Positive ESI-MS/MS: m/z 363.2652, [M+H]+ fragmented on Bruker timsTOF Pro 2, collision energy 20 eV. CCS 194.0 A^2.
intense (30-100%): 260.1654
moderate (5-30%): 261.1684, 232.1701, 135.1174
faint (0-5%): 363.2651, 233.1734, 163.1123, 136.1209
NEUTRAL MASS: 362.2569
CANDIDATE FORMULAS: C18H35FN2O4 (-0.4 ppm), C21H34N2O3 (+2.7 ppm), C21H37ClF2 (+7.6 ppm); 17 CHNOPSFCl formulas within 10 ppm
FORMULA: C21H34N2O3
PRECURSOR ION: C21H35N2O3+
RDBE: 6
SMILES: CCC(COC)NC(=O)C1CCCN1C(=O)C12CC3CC(CC(C3)C1)C2
